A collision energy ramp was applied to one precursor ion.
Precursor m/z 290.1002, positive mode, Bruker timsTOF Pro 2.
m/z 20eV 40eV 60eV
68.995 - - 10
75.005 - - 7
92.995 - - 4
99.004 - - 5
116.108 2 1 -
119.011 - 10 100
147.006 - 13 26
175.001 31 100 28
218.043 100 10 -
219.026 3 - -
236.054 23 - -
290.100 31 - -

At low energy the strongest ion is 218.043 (C9H7F3NO2+), but at high energy 119.011 (C5H2F3+) outgrows it.
ADDUCT	[M+H]+
FORMULA	C13H14F3NO3
SMILES	CC1CCOCCN1C(=O)c1cc(F)c(F)c(O)c1F
NAME	2,3,6-trifluoro-5-(5-methyl-1,4-oxazepane-4-carbonyl)phenol
